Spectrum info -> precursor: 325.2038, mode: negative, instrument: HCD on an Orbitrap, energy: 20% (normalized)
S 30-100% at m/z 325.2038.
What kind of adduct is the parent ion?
[M-H]-
Monoisotopic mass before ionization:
326.2107
What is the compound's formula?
C19H26N4O
